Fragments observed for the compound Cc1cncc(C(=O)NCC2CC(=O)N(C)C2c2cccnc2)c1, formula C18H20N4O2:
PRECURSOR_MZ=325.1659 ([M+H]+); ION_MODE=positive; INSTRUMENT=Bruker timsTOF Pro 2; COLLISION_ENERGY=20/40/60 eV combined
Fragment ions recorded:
<peaks>
325.166	100
177.103	20
149.071	5
146.061	4
130.066	3
120.045	49
118.066	9
92.050	46
</peaks>
